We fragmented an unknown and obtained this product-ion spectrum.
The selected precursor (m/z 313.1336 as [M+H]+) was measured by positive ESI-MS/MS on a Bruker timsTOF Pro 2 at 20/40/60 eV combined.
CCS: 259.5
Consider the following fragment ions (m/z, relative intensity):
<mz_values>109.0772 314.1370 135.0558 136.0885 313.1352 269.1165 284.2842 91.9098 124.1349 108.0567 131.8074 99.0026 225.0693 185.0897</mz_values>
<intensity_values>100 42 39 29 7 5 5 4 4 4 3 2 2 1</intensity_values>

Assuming [M+H]+, what neutral mass results? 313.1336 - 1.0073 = 312.1263 Da.
formula_candidates=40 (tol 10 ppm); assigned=C13H20N4O3S; error=+2.3 ppm; rdbe=6
My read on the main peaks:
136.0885 C7H10N3+, loss of C6H11NO3S
135.0558 C7H7N2O+, loss of C6H14N2O2S
109.0772 C6H9N2+, loss of C7H12N2O3S
108.0567 C5H6N3+, loss of C8H15NO3S
Annotation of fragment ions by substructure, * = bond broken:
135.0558 *C(=O)Nc1ccncc1C
109.0772 *Nc1ccncc1C
So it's Cc1cnccc1NC(=O)NCC1CCN(S(C)(=O)=O)C1, which fits C13H20N4O3S.
